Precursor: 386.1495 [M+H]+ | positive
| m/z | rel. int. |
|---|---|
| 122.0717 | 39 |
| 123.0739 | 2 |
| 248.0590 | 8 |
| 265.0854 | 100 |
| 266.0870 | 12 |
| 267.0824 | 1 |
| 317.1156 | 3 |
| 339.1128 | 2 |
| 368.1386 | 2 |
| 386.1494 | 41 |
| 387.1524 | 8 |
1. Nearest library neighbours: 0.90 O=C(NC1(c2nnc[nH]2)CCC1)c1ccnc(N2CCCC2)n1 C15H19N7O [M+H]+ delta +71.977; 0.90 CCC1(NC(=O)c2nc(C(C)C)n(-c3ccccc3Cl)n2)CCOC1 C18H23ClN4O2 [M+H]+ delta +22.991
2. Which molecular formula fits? C18H20ClN7O
3. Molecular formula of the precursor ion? C18H21ClN7O+
4. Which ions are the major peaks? 265.0854 C12H14ClN4O+; 248.0590 C12H11ClN3O+; 122.0717 C6H8N3+
5. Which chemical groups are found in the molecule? amide; benzene ring; aryl chloride
6. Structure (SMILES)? c1ccc(Cl)c(-n2nc(C(=O)NC3(c4nnc[nH]4)CCC3)nc2CCC)c1
7. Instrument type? Bruker timsTOF Pro 2
8. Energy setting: 20 eV
9. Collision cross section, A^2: 198.2
